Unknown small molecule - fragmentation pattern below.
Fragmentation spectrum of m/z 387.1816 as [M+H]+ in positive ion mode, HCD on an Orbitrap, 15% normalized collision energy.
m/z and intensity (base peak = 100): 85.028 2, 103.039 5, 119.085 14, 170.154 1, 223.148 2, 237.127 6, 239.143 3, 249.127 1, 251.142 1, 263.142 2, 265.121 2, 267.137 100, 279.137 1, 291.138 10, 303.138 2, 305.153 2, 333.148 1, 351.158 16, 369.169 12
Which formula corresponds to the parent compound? C22H26O6. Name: Tofogliflozin. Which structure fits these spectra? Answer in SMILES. C(O)C1OC2(OCc3ccc(Cc4ccc(CC)cc4)cc32)C(O)C(O)C1O.
